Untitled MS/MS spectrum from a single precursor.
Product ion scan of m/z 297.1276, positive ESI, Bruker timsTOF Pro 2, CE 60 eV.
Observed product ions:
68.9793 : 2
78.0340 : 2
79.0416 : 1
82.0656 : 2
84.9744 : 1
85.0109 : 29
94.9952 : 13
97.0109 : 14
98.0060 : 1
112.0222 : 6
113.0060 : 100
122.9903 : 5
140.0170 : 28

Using [M+H]+, the arithmetic 297.1276 - 1.0073 gives 296.1203 Da for M.
Candidates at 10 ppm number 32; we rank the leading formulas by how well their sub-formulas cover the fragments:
C14H20N2O3S +2.9 ppm, 100%
C8H21N6O2PS +6.4 ppm, 98%
C9H18F2N6OS -9.3 ppm, 98%
C11H21FN2O4S -1.0 ppm, 77%
Candidate C14H20N2O3S preferred (+2.9 ppm, RDBE 6); candidates such as C8H21N6O2PS achieve the same coverage only with more heteroatom kinds.
Here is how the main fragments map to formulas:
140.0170 C6H6NOS+, loss of C8H15NO2
113.0060 C5H5OS+, loss of C9H16N2O2
97.0109 C5H5S+, loss of C9H16N2O3
94.9952 C5H3S+, loss of C9H18N2O3
85.0109 C4H5S+, loss of C10H16N2O3
The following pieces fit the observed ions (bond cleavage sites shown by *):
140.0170 *Cc1cc(C(N)=O)cs1
113.0060 *C(=O)c1csc(*)c1
97.0109 *Cc1cc(*)cs1
94.9952 *Cc1cc(*)cs1
Everything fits methyl 2-{1-[(4-carbamoylthiophen-2-yl)methyl]piperidin-2-yl}acetate, C14H20N2O3S, SMILES C1(CC(=O)OC)CCCCN1Cc1cc(C(N)=O)cs1.
